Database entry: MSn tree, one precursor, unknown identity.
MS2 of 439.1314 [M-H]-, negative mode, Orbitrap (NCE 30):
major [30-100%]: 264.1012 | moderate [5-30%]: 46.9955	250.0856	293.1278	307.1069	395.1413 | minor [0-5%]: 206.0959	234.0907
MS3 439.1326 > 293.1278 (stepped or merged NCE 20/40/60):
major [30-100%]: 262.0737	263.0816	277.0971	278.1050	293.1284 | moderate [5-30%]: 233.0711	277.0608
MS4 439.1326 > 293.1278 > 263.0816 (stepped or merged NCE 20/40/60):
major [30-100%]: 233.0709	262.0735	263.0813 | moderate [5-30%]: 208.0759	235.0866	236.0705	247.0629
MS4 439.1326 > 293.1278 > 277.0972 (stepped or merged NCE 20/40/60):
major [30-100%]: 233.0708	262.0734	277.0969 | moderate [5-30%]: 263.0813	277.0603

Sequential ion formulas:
C23H23N2O5S- -(C5H6O3S)-> C18H17N2O2- -(C2H6)-> C16H11N2O2-
C23H23N2O5S- -(C5H6O3S)-> C18H17N2O2- -(CH4)-> C17H13N2O2-
{"formula": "C23H24N2O5S", "class": "Quinolines and derivatives / Phenylquinolines", "smiles": "COc1ccc(-c2cc(C(=O)NC(CCSC)C(=O)O)c3ccccc3n2)cc1OC"}
